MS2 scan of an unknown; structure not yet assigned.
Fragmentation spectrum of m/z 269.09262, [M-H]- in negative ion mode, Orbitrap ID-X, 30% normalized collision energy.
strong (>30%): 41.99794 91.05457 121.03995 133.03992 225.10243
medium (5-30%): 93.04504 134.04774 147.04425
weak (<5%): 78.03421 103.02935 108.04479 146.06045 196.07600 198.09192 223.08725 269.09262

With [M-H]- as the ion type, we get M = 269.09262 + 1.0073 = 270.0999.
5 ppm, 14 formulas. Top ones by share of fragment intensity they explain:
C10H15ClN6O +1.1 ppm, 82%
C9H15N6O2P +1.8 ppm, 82%
C15H14N2O3 -2.0 ppm, 100%
C8H11FN8O2 +3.7 ppm, 82%
m/z 225.10243 unexplained by C10H15ClN6O; explained by C15H14N2O3 as C14H13N2O-.
The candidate C15H14N2O3 wins on explained fragment intensity; error -2.0 ppm, RDBE 10.
My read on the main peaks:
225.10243 C14H13N2O-, loss of carbon dioxide (CO2)
147.04425 C9H7O2-, loss of C6H6N2O
134.04774 C7H6N2O-, loss of C8H7O2
133.03992 C7H5N2O-, loss of C8H8O2
121.03995 C6H5N2O-, loss of C9H8O2
91.05457 C7H7-, loss of C8H6N2O3
41.99794 CNO-, loss of C14H13NO2; cyanate
The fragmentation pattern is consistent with n1cccc(C(=O)NC(Cc2ccccc2)C(=O)O)c1, formula C15H14N2O3.
